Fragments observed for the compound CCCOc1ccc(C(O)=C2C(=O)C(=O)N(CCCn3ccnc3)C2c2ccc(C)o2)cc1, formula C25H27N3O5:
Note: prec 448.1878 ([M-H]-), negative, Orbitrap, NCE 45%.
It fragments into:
226.062 999
225.054 781
269.116 678
183.044 371
132.021 202
133.028 164
93.034 152
211.039 111
198.067 109
106.042 90
67.029 82
179.070 81 C8H9N3O2-
